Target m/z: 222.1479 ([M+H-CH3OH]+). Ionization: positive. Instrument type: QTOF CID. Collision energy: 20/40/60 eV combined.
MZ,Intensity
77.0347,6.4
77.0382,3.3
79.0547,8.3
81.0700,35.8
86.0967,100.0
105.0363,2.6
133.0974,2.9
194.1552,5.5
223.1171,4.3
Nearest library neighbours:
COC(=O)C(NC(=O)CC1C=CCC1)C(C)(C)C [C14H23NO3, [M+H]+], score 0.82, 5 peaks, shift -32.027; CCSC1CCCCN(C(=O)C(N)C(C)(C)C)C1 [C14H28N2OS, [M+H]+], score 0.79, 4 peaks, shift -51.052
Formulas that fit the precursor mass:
C9H24ClN5O (-0.4 ppm), C12H25F2NS (-2.9 ppm), C14H23NO3 (-3.8 ppm), C11H24FNO4 (-8.3 ppm); 9 CHNOPSFCl formulas within 10 ppm
Formula:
C14H23NO3
Observed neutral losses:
CO (carbon monoxide) to 194.1552
Predicted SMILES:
C1=CCCC(C(=O)NC(C(=O)OC)C(C)(C)C)C1
Proper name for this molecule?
methyl (2S)-2-[(cyclohex-3-en-1-yl)formamido]-3,3-dimethylbutanoate
